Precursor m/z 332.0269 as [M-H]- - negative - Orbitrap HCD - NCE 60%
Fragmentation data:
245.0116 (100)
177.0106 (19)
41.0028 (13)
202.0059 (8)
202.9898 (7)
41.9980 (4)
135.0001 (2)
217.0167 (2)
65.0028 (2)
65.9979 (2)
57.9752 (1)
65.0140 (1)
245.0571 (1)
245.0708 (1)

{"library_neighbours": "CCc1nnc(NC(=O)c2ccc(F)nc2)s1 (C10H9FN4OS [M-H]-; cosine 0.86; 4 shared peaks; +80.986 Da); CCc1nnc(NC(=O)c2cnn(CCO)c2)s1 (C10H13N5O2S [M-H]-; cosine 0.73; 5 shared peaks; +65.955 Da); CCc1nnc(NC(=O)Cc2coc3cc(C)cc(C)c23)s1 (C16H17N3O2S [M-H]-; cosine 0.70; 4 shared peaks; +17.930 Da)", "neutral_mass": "333.0339", "candidate_formulas": "C15H12ClN3O2S (+0.9 ppm), C12H13ClFN3O3S (-2.5 ppm), C11H10F3N5S2 (+3.6 ppm); 45 CHNOPSFCl formulas within 5 ppm", "formula": "C15H12ClN3O2S", "diagnostic_ions": "41.9980 = cyanate", "smiles": "CCc1nnc(NC(=O)c2ccc(-c3ccccc3Cl)o2)s1"}
